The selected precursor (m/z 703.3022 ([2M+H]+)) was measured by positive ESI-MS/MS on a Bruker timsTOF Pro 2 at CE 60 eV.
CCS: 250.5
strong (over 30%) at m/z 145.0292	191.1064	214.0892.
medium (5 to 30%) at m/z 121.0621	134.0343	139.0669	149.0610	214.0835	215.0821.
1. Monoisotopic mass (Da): 351.1471
2. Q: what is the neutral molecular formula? C21H21NO4
3. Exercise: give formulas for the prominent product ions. 191.1064 C12H15O2+; 149.0610 C9H9O2+; 145.0292 C9H5O2+; 134.0343 C8H6O2+
4. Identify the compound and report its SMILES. COc1ccc(OC)c(C2CCCN2C(=O)c2cc3ccccc3o2)c1
